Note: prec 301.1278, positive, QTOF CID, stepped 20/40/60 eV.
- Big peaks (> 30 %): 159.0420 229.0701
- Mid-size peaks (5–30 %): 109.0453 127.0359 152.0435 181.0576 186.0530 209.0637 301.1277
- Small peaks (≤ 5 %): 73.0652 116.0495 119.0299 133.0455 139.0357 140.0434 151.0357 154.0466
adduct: [M+H]+
formula: C13H15F3N4O
smiles: CCC(O)Cn1nnc(Cc2ccc(C(F)(F)F)cc2)n1
